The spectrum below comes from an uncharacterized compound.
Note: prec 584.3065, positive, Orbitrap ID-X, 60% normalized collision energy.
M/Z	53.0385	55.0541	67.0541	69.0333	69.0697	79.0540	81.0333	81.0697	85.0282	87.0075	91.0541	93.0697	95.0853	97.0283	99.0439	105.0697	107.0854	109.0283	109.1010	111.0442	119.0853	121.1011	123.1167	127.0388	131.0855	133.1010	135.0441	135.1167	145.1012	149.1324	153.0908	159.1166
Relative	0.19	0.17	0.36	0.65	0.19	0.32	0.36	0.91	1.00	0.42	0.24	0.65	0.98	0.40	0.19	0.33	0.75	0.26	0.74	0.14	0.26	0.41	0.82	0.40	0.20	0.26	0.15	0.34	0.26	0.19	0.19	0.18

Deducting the [M+NH4]+ adduct from the precursor gives 584.3065 - 18.0338 = 566.2727 Da.
Of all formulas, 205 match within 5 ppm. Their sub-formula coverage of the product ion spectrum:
C29H42O11 -0.1 ppm, 100%
C25H38F4N4O6 -0.1 ppm, 100%
C23H35FN10O6 +0.3 ppm, 100%
C27H44F2O8S +0.3 ppm, 100%
Rather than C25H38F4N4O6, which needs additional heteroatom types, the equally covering C29H42O11 is selected (-0.1 ppm, RDBE 9).
Going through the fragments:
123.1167 C9H15+, loss of C20H31NO11
107.0854 C8H11+, loss of C21H35NO11
95.0853 C7H11+, loss of C22H35NO11
85.0282 C4H5O2+, loss of C25H41NO9
81.0697 C6H9+, loss of C23H37NO11
Fragment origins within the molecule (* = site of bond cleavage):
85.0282 *C1=CCOC1=O
Compound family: Lipids and lipid-like molecules > Prenol lipids > Terpene glycosides
All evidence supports C29H42O11 with the connectivity C=C1CCC2C(C)(COC3OC(COC(=O)CC(=O)O)C(O)C(O)C3O)CCCC2(C)C1CCC1=CCOC1=O.
